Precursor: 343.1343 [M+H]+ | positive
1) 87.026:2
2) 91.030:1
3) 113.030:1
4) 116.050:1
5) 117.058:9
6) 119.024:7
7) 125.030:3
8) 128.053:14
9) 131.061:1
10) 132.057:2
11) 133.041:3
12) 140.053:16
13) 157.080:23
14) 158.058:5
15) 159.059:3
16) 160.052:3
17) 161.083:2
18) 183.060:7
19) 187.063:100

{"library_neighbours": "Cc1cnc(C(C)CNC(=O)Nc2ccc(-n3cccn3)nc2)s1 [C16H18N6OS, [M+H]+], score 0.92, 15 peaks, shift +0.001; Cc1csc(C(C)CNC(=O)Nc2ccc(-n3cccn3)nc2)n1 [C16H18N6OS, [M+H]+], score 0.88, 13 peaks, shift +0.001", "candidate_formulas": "C13H27O6PS (+1.2 ppm), C16H18N6OS (+2.2 ppm), C23H18O3 (+4.2 ppm), C10H20ClF5N4O (+7.1 ppm), C10H23ClN6O3S (+8.6 ppm); 72 CHNOPSFCl formulas within 10 ppm", "formula": "C16H18N6OS", "precursor_ion": "C16H19N6OS+", "fragments": "187.063 C9H7N4O+; 183.060 C8H11N2OS+; 160.052 C8H6N3O+; 157.080 C7H13N2S+; 140.053 C7H10NS+; 128.053 C6H10NS+; 119.024 C6H3N2O+", "groups": "urea, pyridine, pyrazole, thiazole", "name": "3-[2-(5-ethyl-1,3-thiazol-2-yl)ethyl]-1-[6-(1H-pyrazol-1-yl)pyridin-3-yl]urea", "smiles": "CCc1cnc(CCNC(=O)Nc2ccc(-n3cccn3)nc2)s1", "instrument": "Bruker timsTOF Pro 2", "collision_energy": "20/40/60 eV combined", "ccs": "188.7"}
